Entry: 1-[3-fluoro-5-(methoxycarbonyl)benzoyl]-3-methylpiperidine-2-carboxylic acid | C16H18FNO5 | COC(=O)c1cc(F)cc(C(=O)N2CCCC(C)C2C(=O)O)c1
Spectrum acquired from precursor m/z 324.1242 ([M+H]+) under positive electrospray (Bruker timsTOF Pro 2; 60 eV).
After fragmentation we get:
77.040  9%; 93.014  23%; 95.030  9%; 97.045  6%; 98.097  6%; 109.009  2%; 110.017  9%; 121.009  20%; 137.004  52%; 138.012  100%; 153.035  68%; 181.031  13%
CCS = 174.2
